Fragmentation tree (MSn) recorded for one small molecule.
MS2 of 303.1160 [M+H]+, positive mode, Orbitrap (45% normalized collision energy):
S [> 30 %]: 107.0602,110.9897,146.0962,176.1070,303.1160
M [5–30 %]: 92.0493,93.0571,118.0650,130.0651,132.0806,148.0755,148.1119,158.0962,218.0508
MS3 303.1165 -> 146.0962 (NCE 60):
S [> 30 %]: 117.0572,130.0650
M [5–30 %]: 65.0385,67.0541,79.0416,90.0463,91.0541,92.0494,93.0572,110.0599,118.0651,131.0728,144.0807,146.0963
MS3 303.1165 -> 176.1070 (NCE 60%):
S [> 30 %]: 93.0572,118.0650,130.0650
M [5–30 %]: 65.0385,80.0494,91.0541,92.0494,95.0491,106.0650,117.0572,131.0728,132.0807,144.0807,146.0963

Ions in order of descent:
C16H19N2O2S+ -(C6H7NO2S)-> C10H12N+
C16H19N2O2S+ -(C5H5NOS)-> C11H14NO+
Empirical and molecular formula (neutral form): C16H18N2O2S
Structure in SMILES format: O=C(NC(c1cccnc1)C1CCOCC1)c1ccsc1
